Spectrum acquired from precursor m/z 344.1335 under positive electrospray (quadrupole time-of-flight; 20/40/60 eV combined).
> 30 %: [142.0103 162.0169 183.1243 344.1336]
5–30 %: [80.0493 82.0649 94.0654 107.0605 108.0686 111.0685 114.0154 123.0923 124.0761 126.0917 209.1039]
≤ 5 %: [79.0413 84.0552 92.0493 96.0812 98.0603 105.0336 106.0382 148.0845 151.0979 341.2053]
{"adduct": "[M+H]+", "formula": "C14H16F3N5O2", "smiles": "COC1CN(C(=O)c2c[nH]c(C(F)(F)F)c2)CC1c1cn(C)nn1"}
